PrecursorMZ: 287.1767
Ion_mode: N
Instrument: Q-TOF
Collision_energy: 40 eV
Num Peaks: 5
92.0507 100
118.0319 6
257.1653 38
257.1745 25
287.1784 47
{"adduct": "[M-H]-", "formula": "C17H24N2O2", "precursor_ion": "C17H23N2O2-", "smiles": "CC1(CN2CCC(C(=O)Nc3ccccc3)CC2)COC1"}
